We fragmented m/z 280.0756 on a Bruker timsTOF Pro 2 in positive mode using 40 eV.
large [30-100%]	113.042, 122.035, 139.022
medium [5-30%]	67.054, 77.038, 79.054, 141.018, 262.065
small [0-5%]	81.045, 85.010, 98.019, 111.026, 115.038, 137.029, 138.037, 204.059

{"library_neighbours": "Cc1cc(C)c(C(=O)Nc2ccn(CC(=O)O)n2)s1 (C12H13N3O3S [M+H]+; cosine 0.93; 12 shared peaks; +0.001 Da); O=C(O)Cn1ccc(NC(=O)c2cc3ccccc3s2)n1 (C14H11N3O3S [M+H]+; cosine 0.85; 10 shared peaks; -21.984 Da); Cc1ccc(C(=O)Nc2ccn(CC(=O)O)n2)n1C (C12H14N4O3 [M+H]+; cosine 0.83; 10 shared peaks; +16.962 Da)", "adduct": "[M+H]+", "formula": "C12H13N3O3S", "groups": "carboxylic acid; amide; thiophene; pyrazole", "smiles": "Cc1cc(C(=O)Nc2ccn(CC(=O)O)n2)sc1C"}
